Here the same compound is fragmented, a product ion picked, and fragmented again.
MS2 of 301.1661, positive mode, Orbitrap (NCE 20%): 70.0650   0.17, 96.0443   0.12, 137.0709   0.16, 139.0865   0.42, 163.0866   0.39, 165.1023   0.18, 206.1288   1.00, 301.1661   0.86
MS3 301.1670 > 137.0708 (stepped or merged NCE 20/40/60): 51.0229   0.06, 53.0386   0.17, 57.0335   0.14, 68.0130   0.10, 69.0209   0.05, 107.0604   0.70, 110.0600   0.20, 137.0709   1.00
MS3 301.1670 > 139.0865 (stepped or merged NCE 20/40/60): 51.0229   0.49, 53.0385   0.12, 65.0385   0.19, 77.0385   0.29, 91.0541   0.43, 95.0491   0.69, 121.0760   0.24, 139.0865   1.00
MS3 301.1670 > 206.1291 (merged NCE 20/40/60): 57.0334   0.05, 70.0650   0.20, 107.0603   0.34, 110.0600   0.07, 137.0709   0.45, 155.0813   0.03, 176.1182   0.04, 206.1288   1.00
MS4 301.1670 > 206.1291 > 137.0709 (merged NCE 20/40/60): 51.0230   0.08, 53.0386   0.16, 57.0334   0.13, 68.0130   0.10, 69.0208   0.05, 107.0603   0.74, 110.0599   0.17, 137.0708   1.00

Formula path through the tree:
C16H21N4O2+ -(C9H12N2O)-> C7H9N2O+
C16H21N4O2+ -(C9H10N2O)-> C7H11N2O+
C16H21N4O2+ -(C5H5NO)-> C11H16N3O+ -(C4H7N)-> C7H9N2O+
Question: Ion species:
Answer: [M+H]+
Question: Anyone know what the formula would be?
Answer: C16H20N4O2
Question: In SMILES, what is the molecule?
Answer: c1cncc(OC2CCN(Cc3n[nH]c4c3COCC4)C2)c1
